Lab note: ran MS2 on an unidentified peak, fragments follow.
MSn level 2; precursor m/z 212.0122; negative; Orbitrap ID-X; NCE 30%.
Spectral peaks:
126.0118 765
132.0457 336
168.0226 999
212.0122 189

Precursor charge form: [M-H]-. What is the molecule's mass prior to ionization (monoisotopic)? 213.0193. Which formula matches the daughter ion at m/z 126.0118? C6H5ClN-. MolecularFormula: C9H8ClNO3. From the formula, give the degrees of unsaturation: 6. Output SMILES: CC(=O)Nc1ccc(C(=O)O)c(Cl)c1.
